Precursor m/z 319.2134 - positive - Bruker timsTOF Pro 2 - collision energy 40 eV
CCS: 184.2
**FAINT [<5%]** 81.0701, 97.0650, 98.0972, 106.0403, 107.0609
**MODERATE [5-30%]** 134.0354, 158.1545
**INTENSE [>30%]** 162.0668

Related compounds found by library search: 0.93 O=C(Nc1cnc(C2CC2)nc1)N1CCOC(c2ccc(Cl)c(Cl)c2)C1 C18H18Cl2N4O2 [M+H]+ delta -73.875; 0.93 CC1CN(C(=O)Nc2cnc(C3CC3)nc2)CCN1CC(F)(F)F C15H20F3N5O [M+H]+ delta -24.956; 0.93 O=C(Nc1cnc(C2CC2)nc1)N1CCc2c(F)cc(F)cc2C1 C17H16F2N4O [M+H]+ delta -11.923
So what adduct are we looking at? [M+H]+
Formula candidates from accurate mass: C17H26N4O2 (+1.7 ppm), C17H34OS2 (+3.2 ppm), C16H31ClN2O2 (-4.0 ppm); 13 CHNOPSFCl formulas within 10 ppm
Elemental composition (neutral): C17H26N4O2
Formula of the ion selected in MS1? C17H27N4O2+
Fragmentation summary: 162.0668 C8H8N3O+; 158.1545 C9H20NO+; 134.0354 C6H4N3O+
Determine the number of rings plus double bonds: 7
SMILES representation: CCCN(CC1CCCCO1)C(=O)Nc1cnc(C2CC2)nc1
What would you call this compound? 1-(2-cyclopropylpyrimidin-5-yl)-3-[(oxan-2-yl)methyl]-3-propylurea
